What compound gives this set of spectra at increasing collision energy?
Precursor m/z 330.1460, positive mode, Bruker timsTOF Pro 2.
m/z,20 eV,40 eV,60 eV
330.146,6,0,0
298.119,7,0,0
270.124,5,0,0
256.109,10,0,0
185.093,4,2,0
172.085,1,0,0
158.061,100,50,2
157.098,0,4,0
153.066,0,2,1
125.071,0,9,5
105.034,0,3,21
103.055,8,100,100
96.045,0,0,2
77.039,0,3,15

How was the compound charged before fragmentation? [M+H]+
Annotated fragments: 158.061 C10H8NO+; 77.039 C6H5+
What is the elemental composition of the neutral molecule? C17H19N3O4
SMILES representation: COC(=O)CC1C(=O)NCCN1Cc1ncc(-c2ccccc2)o1
Library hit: methyl 2-{3-oxo-1-[(5-phenyl-1,3-oxazol-2-yl)methyl]piperazin-2-yl}acetate
